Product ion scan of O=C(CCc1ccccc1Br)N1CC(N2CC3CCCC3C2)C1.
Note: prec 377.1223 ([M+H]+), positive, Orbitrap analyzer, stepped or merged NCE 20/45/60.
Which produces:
56.0492 (9, C3H6N+), 58.0648 (7, C3H8N+), 81.0695 (7, C6H9+), 95.0851 (6, C7H11+), 104.0617 (11, C8H8+), 124.1116 (25, C8H14N+), 136.1117 (10, C9H14N+), 150.1273 (99, C10H16N+), 166.1461 (12, C10H18N2+), 167.1540 (6, C10H19N2+), 182.9801 (16, C8H8Br+), 377.1216 (100, C19H26BrN2O+)
